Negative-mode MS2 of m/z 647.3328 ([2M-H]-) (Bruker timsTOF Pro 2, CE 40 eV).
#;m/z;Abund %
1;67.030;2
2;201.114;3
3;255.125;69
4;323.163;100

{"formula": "C17H20N6O", "groups": "amide; benzene ring; piperazine; imidazole; pyrazole", "smiles": "O=C(CCn1cccn1)N1CCN(c2nc3ccccc3[nH]2)CC1"}
